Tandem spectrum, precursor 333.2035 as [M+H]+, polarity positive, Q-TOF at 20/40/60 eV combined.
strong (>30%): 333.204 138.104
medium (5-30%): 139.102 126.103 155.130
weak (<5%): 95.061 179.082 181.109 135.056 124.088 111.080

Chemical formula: C16H24N6O2
Deduced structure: CC1Cc2c(C(=O)NCc3cnc(N(C)C)n3C)n[nH]c2C(C)O1
